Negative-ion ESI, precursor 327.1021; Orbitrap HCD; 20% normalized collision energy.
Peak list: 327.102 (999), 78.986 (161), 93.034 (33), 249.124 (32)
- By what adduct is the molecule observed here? [M-H]-
- Neutral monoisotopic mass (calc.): 328.1093
- Formula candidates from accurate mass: C14H20N2O5S (+0.3 ppm), C17H25ClS2 (+2.3 ppm), C15H13FN6O2 (+3.0 ppm), C17H19F3OS (-4.6 ppm); 35 CHNOPSFCl formulas within 5 ppm
- Which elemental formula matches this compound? C14H20N2O5S
- Key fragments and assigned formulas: 249.124 C13H17N2O3-, 93.034 C6H5O-, 78.986 CH3O2S-
- Top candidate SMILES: CS(=O)(=O)N1CCN(CCOc2cccc(C(=O)O)c2)CC1
